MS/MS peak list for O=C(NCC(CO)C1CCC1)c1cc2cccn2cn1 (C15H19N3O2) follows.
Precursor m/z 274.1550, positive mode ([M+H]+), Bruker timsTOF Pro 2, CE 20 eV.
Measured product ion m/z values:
145.040, 100 <C8H5N2O+>; 274.156, 52 <C15H20N3O2+>; 256.145, 40 <C15H18N3O+>; 112.113, 19 <C7H14N+>; 174.067, 14 <C9H8N3O+>; 162.067, 7 <C8H8N3O+>; 95.086, 5 <C7H11+>; 163.051, 5; 117.045, 4 <C7H5N2+>
